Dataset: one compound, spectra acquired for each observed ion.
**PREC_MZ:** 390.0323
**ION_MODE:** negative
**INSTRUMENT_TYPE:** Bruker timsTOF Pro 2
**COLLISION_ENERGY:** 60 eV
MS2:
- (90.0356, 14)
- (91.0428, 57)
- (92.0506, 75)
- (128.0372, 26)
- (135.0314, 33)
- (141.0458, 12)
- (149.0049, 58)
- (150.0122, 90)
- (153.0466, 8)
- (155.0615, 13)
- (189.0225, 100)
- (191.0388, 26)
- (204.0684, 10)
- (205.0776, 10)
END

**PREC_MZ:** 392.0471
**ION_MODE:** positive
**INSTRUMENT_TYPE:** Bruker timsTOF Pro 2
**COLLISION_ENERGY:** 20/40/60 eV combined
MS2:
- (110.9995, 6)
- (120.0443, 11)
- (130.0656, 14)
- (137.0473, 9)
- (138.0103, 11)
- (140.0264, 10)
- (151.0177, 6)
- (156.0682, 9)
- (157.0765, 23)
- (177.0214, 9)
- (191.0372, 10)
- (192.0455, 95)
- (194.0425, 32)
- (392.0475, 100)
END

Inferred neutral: 391.0396 from 390.0323 as [M-H]-, 391.0398 from 392.0471 as [M+H]+
Question: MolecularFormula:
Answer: C17H14ClN3O4S
Question: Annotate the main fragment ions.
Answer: from the [M+H]+ precursor, 177.0214 C9H6ClN2+; 157.0765 C10H9N2+; 120.0443 C7H6NO+; 110.9995 C6H4Cl+
Question: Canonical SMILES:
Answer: c1cc(NS(=O)(=O)c2cnn(-c3ccccc3Cl)c2C)ccc1C(=O)O
Question: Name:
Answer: 4-[1-(2-chlorophenyl)-5-methyl-1H-pyrazole-4-sulfonamido]benzoic acid
